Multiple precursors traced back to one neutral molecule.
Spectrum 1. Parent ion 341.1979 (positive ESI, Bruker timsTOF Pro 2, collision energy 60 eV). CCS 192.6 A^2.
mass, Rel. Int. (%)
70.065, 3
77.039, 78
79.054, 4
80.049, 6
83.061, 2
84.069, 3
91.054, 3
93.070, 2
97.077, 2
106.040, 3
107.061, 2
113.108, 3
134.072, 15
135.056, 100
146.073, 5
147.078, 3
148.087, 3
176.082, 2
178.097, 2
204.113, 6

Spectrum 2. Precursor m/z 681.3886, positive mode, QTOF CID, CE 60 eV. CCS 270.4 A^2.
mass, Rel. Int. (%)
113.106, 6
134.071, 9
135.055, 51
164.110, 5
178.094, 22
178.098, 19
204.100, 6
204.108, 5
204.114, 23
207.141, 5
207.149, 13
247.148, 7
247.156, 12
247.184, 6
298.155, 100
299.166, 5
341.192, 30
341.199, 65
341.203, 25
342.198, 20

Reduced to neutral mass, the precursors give 340.1906 from 341.1979 as [M+H]+; 340.1907 from 681.3886 as [2M+H]+.
FORMULA: C19H24N4O2
FRAGMENTS: from the [M+H]+ precursor, 204.113 C11H14N3O+, 135.056 C7H7N2O+, 134.072 C7H8N3+, 80.049 C5H6N+, 77.039 C6H5+
SMILES: c1(OCCN2CCN(C(=O)c3cc(C4CC4)[nH]n3)CC2)ccccc1
